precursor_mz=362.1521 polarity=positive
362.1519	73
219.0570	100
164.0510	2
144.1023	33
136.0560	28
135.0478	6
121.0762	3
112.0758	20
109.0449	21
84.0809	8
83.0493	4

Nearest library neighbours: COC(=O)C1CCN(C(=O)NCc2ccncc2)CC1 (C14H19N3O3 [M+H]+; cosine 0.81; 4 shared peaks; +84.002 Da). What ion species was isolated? [M+H]+. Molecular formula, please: C18H20FN3O4. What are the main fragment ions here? 219.0570 C11H8FN2O2+; 144.1023 C7H14NO2+; 112.0758 C6H10NO+; 109.0449 C7H6F+; 84.0809 C5H10N+; 83.0493 C5H7O+. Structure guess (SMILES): COC(=O)C1CN(C(=O)c2nn(-c3ccc(F)cc3C)cc2O)CC1C. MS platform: Bruker timsTOF Pro 2. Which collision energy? 20/40/60 eV combined. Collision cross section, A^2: 187.8.
